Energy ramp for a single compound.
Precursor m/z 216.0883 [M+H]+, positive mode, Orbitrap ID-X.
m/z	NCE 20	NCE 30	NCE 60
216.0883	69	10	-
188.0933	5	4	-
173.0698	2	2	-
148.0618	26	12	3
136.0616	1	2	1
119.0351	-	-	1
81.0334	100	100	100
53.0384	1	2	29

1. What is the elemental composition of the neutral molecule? C10H9N5O
2. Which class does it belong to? Organoheterocyclic compounds > Imidazopyrimidines > Purines and purine derivatives
3. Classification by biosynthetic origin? Alkaloids / Pseudoalkaloids
4. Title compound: kinetin
5. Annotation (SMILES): c1coc(CNc2ncnc3nc[nH]c23)c1
